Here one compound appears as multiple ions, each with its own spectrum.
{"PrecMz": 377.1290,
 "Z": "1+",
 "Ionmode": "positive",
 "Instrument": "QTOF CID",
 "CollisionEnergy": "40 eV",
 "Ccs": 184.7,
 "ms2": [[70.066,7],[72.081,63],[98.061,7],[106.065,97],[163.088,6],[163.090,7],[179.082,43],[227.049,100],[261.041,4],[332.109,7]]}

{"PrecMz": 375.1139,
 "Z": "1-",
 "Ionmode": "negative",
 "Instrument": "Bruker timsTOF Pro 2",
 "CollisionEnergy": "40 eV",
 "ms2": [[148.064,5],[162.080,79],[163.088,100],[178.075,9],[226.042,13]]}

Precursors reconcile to 376.1217 from 377.1290 as [M+H]+; 376.1212 from 375.1139 as [M-H]-.
Question: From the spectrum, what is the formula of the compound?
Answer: C17H20N4O4S
Question: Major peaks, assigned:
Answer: from the [M+H]+ precursor, 332.109 C16H18N3O3S+; 227.049 C9H11N2O3S+; 106.065 C7H8N+; 72.081 C4H10N+; 70.066 C4H8N+
Question: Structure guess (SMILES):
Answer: NC(=O)Cc1ccc(NS(=O)(=O)c2c[nH]c(C(=O)N3CCCC3)c2)cc1
